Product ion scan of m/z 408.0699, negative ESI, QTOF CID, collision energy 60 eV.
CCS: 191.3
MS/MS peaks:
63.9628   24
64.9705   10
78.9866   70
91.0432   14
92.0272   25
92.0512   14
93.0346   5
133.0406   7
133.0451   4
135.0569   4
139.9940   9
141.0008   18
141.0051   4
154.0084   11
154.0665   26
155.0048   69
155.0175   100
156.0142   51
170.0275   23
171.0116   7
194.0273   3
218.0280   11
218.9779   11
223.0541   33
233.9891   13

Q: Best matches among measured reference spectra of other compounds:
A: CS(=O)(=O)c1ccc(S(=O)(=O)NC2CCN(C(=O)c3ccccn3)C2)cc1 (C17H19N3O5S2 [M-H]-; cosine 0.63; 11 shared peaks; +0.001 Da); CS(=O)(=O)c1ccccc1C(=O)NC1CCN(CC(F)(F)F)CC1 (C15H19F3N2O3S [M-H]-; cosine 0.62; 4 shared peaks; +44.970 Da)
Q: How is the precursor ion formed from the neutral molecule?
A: [M-H]-
Q: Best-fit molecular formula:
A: C17H19N3O5S2
Q: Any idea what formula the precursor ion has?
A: C17H18N3O5S2-
Q: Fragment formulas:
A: 223.0541 C10H11N2O2S-, 155.0175 C7H7O2S-, 155.0048 C6H5NO2S-, 78.9866 CH3O2S-, 63.9628 O2S-
Q: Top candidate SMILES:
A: CS(=O)(=O)c1cccc(S(=O)(=O)NC2CCN(C(=O)c3ccccn3)C2)c1
